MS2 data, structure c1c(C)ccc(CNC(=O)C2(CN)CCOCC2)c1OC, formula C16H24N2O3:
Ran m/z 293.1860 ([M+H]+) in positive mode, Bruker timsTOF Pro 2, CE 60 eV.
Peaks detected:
mass | Relative intensity | Ion
77.039 | 42.0 | C6H5+
79.055 | 40.0 | C6H7+
91.055 | 2.3 | C7H7+
103.055 | 35.1 | C8H7+
105.071 | 100.0 | C8H9+
135.081 | 5.5 | C9H11O+
